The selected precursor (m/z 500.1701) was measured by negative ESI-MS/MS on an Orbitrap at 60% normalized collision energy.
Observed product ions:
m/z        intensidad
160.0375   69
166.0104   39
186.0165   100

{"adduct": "[M-H]-", "neutral_mass": "501.1776", "formula": "C28H22F3N5O", "rdbe": "19", "smiles": "Cc1ccc(C(=O)Nc2cccc(C(F)(F)F)c2)cc1-c1ccc2c(-c3cnn(C4CC4)c3)n[nH]c2c1", "name": "FGFR1/DDR2 inhibitor 1"}
